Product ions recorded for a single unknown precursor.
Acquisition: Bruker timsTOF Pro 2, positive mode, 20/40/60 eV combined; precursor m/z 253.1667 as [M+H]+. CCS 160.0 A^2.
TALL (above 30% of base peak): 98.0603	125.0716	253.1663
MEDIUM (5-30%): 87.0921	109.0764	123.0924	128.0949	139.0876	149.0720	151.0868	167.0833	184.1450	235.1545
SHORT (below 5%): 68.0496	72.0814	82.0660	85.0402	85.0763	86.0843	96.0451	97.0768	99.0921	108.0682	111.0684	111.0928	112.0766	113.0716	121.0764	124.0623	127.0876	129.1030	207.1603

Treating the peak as [M+H]+ leaves a neutral of 253.1667 - 1.0073 = 252.1594 Da.
Accurate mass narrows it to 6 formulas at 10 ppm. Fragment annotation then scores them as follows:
C9H21FN4O3 -1.4 ppm, 17%
C12H20N4O2 +3.2 ppm, 99%
C10H25N2O3P -3.4 ppm, 14%
C7H21ClN8 +6.6 ppm, 10%
Record: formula C12H20N4O2; mass accuracy +3.2 ppm; RDBE 5; chosen by fragment support.
Reading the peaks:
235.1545 C12H19N4O+, loss of water (H2O)
184.1450 C9H18N3O+, loss of C3H3NO
149.0720 C8H9N2O+, loss of C4H12N2O
128.0949 C6H12N2O+, loss of C6H9N2O
125.0716 C6H9N2O+, loss of C6H12N2O
123.0924 C7H11N2+, loss of C5H10N2O2
98.0603 C5H8NO+, loss of C7H13N3O
Matched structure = 1-(3-aminopyrrolidin-1-yl)-2-[(1,3,5-trimethyl-1H-pyrazol-4-yl)oxy]ethan-1-one, C12H20N4O2, C(Oc1c(C)nn(C)c1C)C(=O)N1CCC(N)C1
Stereo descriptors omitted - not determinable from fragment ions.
